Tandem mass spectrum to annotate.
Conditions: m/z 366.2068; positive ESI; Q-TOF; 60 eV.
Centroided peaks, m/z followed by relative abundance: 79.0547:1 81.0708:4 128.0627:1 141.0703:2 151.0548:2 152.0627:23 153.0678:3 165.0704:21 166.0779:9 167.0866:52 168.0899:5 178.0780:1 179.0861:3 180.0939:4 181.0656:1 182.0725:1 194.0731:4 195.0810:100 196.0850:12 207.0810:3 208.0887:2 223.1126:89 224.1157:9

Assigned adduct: [M+H]+. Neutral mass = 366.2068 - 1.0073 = 365.1995 Da.
formula_candidates=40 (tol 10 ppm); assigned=C23H27NO3; error=+1.2 ppm; rdbe=11
Which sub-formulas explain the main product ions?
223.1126 C16H15O+, loss of C7H13NO2
195.0810 C14H11O+, loss of C9H17NO2
194.0731 C14H10O+, loss of C9H18NO2
180.0939 C14H12+, loss of C9H16NO3
167.0866 C13H11+, loss of C10H17NO3
166.0779 C13H10+, loss of C10H18NO3
165.0704 C13H9+, loss of C10H19NO3
152.0627 C12H8+, loss of C11H20NO3
81.0708 C6H9+, loss of C17H19NO3
Substructure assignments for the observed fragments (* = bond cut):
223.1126 *Cc1ccc(-c2ccc3c(c2)CCCO3)cc1
81.0708 *C1CCC(*)CC1
Annotation: O=C(NCc1ccc(-c2ccc3c(c2)CCCO3)cc1)C1CCC(O)CC1, C23H27NO3
Note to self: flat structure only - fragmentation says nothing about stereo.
